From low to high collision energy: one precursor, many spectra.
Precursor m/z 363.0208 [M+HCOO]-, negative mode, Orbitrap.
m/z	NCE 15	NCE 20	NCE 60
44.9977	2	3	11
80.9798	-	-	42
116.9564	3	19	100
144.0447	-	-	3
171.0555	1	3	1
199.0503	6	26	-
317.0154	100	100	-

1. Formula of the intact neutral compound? C15H11ClN2O2S
2. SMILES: O=C(NCc1cncc(-c2ccoc2)c1)c1ccc(Cl)s1
